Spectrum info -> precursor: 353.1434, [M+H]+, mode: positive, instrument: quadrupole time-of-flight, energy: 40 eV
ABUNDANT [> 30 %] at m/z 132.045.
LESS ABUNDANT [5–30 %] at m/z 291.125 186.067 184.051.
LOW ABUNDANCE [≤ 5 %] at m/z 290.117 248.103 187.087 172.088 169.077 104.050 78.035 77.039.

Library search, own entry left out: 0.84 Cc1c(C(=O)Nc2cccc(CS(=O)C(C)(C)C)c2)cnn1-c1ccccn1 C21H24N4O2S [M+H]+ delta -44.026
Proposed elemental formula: C19H20N4OS
Inferred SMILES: CCSCc1cccc(NC(=O)c2cnn(-c3ccccn3)c2C)c1
